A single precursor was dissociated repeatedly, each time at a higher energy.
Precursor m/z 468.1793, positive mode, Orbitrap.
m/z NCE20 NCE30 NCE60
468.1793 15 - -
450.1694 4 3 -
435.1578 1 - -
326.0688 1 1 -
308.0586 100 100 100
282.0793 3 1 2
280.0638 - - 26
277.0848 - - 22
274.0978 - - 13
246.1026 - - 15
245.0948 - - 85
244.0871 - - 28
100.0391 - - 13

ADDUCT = [M+H]+
FORMULA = C24H26ClN5O3
NAME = Citarinostat
SMILES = O=C(CCCCCCNC(=O)c1cnc(N(c2ccccc2)c2ccccc2Cl)nc1)NO
